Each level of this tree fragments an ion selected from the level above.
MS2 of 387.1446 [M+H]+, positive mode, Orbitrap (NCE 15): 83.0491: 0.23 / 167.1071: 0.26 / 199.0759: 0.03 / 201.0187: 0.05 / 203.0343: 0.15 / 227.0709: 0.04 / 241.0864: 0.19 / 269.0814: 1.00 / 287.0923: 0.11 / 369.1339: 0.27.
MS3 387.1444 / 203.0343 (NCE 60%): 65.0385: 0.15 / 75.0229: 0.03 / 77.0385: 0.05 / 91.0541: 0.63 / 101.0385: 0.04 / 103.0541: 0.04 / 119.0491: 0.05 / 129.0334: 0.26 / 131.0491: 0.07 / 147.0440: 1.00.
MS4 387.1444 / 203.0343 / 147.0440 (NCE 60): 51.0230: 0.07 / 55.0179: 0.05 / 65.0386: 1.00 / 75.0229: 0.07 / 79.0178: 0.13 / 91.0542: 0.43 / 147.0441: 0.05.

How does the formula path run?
C21H23O7+, minus C10H16O3 gives C11H7O4+, minus C2O2 gives C9H7O2+
Which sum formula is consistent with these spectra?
C21H22O7
Likely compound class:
Furanocoumarins
What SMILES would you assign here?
CC=C(C)C(=O)OC(C)(C)C(O)COc1c2occc2cc2ccc(=O)oc12
